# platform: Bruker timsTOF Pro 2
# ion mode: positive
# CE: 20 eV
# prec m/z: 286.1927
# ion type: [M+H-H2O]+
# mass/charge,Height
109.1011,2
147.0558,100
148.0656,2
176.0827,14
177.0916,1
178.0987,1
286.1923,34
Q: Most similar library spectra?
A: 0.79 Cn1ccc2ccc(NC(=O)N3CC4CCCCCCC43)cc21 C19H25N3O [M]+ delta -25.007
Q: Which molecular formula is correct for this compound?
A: C17H25N3O2
Q: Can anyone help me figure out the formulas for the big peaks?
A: 176.0827 C9H10N3O+; 147.0558 C8H7N2O+
Q: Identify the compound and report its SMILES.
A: CC(C)(CNC(=O)c1cnc(C2CC2)nc1)C1(O)CCCC1
